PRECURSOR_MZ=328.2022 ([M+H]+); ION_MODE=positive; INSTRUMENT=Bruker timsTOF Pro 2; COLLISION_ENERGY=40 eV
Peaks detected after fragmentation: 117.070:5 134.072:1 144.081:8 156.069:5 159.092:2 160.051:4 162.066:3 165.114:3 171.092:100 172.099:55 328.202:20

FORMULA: C19H25N3O2
NAME: 4-{[4-(1H-imidazol-1-yl)-2-methylphenyl]methyl}-2-(oxolan-2-yl)morpholine
SMILES: Cc1cc(-n2ccnc2)ccc1CN1CCOC(C2CCCO2)C1
